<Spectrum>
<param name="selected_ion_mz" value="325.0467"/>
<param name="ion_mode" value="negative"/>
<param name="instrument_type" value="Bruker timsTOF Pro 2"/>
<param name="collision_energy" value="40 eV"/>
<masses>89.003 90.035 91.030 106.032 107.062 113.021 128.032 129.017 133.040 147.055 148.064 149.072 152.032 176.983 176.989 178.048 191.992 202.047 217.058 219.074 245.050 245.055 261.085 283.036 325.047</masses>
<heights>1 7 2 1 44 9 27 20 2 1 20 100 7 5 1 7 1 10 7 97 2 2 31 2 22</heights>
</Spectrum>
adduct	[M-H]-
neutral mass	326.0537
precursor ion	C14H11F2N2O3S-
formula	C14H12F2N2O3S
smiles	S(=O)(=O)(Nc1cccc(NC(C)=O)c1)c1cc(F)cc(F)c1
